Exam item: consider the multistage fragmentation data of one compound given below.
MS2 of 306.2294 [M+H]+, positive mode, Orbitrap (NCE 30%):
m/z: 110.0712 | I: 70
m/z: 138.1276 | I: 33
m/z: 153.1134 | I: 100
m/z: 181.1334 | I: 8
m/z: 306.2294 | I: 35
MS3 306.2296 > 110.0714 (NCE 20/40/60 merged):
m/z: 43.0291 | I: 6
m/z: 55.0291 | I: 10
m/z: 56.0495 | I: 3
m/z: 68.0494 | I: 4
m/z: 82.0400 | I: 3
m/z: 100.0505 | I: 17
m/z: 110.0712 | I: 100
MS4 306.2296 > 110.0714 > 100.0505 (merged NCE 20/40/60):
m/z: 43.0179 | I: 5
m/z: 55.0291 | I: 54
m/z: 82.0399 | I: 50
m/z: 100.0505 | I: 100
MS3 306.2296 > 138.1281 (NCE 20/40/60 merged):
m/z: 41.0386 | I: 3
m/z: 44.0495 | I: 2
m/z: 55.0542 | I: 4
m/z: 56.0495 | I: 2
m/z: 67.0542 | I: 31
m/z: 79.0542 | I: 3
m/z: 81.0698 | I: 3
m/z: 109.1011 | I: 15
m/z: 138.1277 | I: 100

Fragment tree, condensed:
C16H28N5O+ -(C11H20N2O)-> C5H8N3+
C16H28N5O+ -(C7H12N4O)-> C9H16N+
- Candidate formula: C16H27N5O
- Any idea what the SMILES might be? CN(Cc1nnc2n1CCC2)C(=O)NC1CCCCCCC1
